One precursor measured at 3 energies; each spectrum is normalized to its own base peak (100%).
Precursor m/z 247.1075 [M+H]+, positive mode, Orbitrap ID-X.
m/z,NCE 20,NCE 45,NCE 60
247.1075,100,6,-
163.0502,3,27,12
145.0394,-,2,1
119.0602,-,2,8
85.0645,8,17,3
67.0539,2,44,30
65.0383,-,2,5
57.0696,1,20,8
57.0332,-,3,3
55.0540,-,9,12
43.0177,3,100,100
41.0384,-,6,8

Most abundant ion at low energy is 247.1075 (C13H15N2O3+); at high energy it is 43.0177 (C2H3O+).
Q: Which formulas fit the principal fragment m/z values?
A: 163.0502 C8H7N2O2+, 85.0645 C5H9O+, 67.0539 C5H7+, 57.0696 C4H9+, 55.0540 C4H7+, 43.0177 C2H3O+
Q: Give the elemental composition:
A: C13H14N2O3
Q: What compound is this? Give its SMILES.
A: O1CCCC1Cn1cnc2cc(C(=O)O)ccc21
